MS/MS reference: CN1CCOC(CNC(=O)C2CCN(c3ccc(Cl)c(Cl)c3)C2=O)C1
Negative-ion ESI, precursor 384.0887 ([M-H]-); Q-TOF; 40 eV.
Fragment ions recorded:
INTENSE: 200.004, 227.998. MODERATE: 159.974, 183.973, 185.988, 226.006, 340.102, 384.094. FAINT: 92.051, 137.109.
